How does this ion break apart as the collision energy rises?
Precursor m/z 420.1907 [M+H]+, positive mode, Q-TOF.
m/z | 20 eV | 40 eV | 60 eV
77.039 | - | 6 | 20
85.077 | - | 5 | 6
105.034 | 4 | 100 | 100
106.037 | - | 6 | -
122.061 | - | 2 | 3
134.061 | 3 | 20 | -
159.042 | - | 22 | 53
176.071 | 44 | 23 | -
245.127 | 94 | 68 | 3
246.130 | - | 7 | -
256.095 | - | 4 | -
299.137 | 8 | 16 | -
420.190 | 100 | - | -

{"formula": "C22H24F3N3O2", "smiles": "O=C(NCCC(=O)N1CCN(Cc2cccc(C(F)(F)F)c2)CC1)c1ccccc1"}
